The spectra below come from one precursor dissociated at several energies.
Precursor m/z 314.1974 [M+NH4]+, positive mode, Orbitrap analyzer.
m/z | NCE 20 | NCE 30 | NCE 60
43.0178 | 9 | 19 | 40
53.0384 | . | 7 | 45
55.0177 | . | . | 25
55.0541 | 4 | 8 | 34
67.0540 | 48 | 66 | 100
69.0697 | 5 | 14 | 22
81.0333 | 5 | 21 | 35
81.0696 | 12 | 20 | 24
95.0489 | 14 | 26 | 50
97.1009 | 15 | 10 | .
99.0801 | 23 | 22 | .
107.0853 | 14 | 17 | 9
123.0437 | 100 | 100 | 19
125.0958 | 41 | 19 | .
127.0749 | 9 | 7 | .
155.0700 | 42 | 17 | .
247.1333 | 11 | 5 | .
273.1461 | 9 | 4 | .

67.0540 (C5H7+) becomes the base peak at high energy, while 123.0437 (C7H7O2+) holds that role at low energy.
- Product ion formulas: 247.1333 C15H19O3+, 155.0700 C8H11O3+, 125.0958 C8H13O+, 123.0437 C7H7O2+, 107.0853 C8H11+, 99.0801 C6H11O+, 97.1009 C7H13+, 95.0489 C6H7O+
- Composition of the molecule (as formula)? C16H24O5
- Chemical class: Alcohols and polyols
- What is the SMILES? COC1C(=O)CCC2(CO2)C1(O)C1(C)OC1CC=C(C)C
- Substance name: Ovalicin
